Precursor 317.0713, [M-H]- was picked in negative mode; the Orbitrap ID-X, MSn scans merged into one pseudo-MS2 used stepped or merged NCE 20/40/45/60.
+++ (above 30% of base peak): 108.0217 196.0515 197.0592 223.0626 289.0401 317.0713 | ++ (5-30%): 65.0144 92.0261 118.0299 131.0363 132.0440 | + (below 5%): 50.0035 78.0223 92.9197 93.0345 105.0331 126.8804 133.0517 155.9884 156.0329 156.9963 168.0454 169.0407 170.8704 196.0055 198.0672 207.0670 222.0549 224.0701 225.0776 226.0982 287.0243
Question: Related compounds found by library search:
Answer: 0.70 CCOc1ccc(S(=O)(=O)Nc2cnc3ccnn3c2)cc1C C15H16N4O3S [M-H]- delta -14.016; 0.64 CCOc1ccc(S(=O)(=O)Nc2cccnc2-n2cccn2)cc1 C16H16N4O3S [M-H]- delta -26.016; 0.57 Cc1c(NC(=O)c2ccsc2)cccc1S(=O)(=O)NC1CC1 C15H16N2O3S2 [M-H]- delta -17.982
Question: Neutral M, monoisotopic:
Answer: 318.0787
Question: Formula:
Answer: C14H14N4O3S
Question: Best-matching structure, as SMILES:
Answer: C(C)Oc1ccccc1S(=O)(=O)Nc1cnc2ccnn2c1
